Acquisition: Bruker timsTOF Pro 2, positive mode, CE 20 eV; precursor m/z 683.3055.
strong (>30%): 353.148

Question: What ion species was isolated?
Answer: [2M+Na]+
Question: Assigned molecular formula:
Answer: C18H22N2O4
Question: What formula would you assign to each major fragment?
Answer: 353.148 C18H22N2NaO4+
